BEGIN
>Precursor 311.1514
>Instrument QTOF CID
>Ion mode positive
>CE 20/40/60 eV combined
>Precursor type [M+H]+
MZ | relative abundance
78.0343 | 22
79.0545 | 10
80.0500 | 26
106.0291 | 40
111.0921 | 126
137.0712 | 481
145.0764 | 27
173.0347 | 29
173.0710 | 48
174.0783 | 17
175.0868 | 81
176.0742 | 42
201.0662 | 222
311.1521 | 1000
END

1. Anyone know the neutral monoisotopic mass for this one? 310.1430
2. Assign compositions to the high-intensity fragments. 201.0662 C11H9N2O2+; 137.0712 C7H9N2O+; 111.0921 C6H11N2+
3. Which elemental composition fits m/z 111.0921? C6H11N2+
4. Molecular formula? C17H18N4O2
5. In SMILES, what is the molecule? Cc1nn(C)c(C)c1C(=O)Nc1ccc2nc(C3CC3)oc2c1
